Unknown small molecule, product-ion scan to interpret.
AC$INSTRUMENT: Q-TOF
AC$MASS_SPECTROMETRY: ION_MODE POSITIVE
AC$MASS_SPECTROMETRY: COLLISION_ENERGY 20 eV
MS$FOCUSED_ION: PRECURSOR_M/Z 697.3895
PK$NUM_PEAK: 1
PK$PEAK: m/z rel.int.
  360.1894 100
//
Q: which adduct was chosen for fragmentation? [2M+Na]+
Which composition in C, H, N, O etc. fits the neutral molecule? C17H27N3O4
Connectivity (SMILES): Cc1cc(NC(=O)N2CCCCC2CCC(=O)OC(C)(C)C)no1
What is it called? tert-butyl 3-{1-[(5-methyl-1,2-oxazol-3-yl)carbamoyl]piperidin-2-yl}propanoate
